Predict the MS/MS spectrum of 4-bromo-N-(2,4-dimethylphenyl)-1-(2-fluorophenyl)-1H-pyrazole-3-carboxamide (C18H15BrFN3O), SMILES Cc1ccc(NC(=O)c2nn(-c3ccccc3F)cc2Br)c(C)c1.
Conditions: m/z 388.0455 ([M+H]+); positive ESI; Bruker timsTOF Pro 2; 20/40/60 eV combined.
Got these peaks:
| m/z | Abundance |
| :--- | :--- |
| 95.029 | 6 |
| 122.041 | 3 |
| 132.025 | 2 |
| 133.033 | 8 |
| 140.037 | 4 |
| 159.036 | 8 |
| 160.044 | 72 |
| 266.957 | 100 |
| 388.046 | 24 |
CCS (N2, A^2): 182.3
